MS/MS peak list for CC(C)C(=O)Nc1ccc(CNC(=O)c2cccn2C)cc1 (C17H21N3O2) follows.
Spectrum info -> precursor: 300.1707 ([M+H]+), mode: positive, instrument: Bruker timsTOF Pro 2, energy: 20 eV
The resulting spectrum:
94.065 0.05, 106.066 0.85, 108.045 0.47, 137.072 0.05
164.108 0.53, 176.108 1.00
